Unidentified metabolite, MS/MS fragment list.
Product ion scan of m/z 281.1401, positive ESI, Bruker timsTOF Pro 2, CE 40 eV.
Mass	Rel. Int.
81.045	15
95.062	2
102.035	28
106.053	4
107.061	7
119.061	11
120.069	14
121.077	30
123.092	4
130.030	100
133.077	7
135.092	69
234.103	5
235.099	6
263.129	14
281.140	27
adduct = [M+H]+
formula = C16H16N4O
smiles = N#Cc1ccc(C(=O)NCC2CCn3ccnc3C2)cc1
